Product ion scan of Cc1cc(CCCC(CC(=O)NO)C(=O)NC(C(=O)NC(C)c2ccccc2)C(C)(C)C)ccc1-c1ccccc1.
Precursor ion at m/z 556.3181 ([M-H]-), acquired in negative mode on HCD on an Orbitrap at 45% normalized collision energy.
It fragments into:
167.095, int 0.067 / 168.103, int 0.033 / 181.102, int 0.081 / 233.165, int 0.368 / 259.144, int 0.028 / 279.138, int 0.042 / 289.123, int 0.028 / 306.149, int 1.000 / 314.163, int 0.124 / 319.157, int 0.245 / 376.227, int 0.142 / 523.295, int 0.139
